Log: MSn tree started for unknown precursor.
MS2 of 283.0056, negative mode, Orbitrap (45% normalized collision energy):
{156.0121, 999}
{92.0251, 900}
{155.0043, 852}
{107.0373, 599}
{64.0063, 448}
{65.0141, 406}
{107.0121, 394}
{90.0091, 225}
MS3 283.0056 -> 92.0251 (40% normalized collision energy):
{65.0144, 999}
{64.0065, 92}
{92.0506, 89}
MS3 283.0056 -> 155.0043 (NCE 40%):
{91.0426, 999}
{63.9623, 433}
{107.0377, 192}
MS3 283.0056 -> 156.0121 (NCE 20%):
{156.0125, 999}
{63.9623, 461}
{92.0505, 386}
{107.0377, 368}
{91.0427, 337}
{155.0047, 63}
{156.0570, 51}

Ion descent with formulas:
C10H8ClN4O2S- -(C6H6ClNO2S)-> C4H2N3-
C10H8ClN4O2S- -(C4H2ClN3)-> C6H6NO2S-
{"adduct": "[M-H]-", "formula": "C10H9ClN4O2S", "name": "Sulfaclozine", "smiles": "Nc1ccc(S(=O)(=O)Nc2cncc(Cl)n2)cc1"}
